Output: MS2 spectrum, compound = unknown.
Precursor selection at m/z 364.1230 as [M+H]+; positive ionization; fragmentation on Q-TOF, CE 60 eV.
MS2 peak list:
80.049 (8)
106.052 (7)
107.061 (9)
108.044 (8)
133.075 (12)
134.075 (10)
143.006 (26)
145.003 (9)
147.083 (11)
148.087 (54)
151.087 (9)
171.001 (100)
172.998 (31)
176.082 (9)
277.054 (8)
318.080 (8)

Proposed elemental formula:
C18H19ClFN3O2
Can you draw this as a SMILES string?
Cc1ccc(C(=O)Nc2ccc(N3CCOCC3)nc2C)c(F)c1Cl
